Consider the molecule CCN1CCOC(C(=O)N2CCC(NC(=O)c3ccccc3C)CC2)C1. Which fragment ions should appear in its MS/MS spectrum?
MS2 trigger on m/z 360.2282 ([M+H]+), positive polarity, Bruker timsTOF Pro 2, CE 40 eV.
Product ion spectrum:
big peaks [over 30%]: m/z 114.0923 [C6H12NO+], 119.0500 [C8H7O+]
mid-size peaks [5 to 30%]: m/z 84.0813 [C5H10N+], 86.0968 [C5H12N+], 91.0550 [C7H7+], 360.2282 [C20H30N3O3+]
small peaks [up to 5%]: m/z 219.1504 [C13H19N2O+]
